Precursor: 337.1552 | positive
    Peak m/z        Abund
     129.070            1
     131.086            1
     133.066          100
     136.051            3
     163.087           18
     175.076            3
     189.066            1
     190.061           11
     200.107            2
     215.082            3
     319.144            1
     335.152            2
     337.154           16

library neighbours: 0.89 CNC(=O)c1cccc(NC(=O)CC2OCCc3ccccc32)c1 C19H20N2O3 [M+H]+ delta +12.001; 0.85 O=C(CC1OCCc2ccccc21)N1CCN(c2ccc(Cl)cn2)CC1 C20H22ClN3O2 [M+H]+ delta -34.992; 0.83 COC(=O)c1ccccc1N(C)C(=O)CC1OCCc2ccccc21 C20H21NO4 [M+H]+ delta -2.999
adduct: [M+H]+
formula: C20H20N2O3
precursor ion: C20H21N2O3+
fragments: 175.076 C11H11O2+, 163.087 C9H11N2O+, 133.066 C9H9O+
smiles: O=C(CC1OCCc2ccccc21)Nc1ccc2c(c1)CCC(=O)N2
instrument: Bruker timsTOF Pro 2
collision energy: 20 eV
ccs: 185.2
